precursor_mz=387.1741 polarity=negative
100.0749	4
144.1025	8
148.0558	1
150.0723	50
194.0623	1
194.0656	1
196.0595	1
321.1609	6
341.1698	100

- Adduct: [M+HCOO]-
- Formula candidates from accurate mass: C18H28FO3P (-0.3 ppm), C19H28ClFO2 (-0.8 ppm), C17H24F2N2O3 (+1.2 ppm), C14H28F2N2O3S (-8.7 ppm); 44 CHNOPSFCl formulas within 10 ppm
- Elemental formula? C17H24F2N2O3
- Composition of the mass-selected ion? C18H25F2N2O5-
- What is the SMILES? CC(O)CC1COCCN1C(=O)NCC(C)c1ccc(F)cc1F
- Common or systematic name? N-[2-(2,4-difluorophenyl)propyl]-3-(2-hydroxypropyl)morpholine-4-carboxamide
- Instrument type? Bruker timsTOF Pro 2
- Which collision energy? 20 eV
- Collision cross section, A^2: 185.7
